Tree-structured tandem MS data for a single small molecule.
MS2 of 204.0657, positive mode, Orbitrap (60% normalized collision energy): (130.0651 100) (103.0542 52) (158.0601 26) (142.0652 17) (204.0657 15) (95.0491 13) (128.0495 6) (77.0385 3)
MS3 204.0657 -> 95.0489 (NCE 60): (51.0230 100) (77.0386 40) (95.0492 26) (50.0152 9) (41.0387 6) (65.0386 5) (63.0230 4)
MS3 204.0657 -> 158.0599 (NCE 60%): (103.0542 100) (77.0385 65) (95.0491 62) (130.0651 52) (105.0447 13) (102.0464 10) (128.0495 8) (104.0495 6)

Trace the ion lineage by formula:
C11H10NO3+ -(CH2O2)-> C10H8NO+
1. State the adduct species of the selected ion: [M+H]+
2. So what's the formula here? C11H9NO3
3. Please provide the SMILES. Cc1cccc2c(=O)c(C(=O)O)c[nH]c12
